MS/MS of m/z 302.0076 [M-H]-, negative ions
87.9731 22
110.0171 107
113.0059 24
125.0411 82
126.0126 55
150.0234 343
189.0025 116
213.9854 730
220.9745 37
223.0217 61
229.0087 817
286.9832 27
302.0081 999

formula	C10H10FN3O3S2
fragments	189.0025 C7H6FO3S-; 125.0411 C7H6FO-
smiles	COc1ccc(S(=O)(=O)Nc2nnc(C)s2)cc1F
instrument	Bruker timsTOF Pro 2
collision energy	20/40/60 eV combined
ccs	163.2
